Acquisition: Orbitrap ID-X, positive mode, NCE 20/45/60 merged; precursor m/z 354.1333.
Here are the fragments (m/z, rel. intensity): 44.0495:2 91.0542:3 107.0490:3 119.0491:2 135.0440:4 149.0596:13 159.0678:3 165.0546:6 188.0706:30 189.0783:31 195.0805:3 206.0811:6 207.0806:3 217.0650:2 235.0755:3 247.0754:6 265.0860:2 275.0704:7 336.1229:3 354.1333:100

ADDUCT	[M]+
FORMULA	C20H20NO5+
PRECURSOR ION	C20H20NO5+
CLASS	Alkaloids and derivatives / Protoberberine alkaloids and derivatives
GROUPS	alcohol, quaternary ammonium, benzene ring
SMILES	C1Oc2cc3c(cc2O1)C1(O)Cc2ccc4c(c2C[N+]1(C)CC3)OCO4
NAME	Hydroprotopine
